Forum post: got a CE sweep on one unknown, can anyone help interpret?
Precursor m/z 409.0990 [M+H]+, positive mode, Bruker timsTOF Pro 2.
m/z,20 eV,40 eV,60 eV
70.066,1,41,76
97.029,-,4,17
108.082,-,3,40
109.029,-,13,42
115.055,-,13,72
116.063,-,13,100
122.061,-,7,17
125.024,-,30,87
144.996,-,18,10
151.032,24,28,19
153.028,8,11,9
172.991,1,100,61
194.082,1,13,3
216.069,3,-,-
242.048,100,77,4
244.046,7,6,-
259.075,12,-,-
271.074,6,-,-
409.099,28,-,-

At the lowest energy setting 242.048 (C10H12NO4S+) is the base peak; at the highest, 116.063 (C9H8+) is.
- What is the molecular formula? C19H21ClN2O4S
- Annotated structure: Cc1oc(C(=O)NC2CC2c2cccc(Cl)c2)cc1S(=O)(=O)N1CCCC1
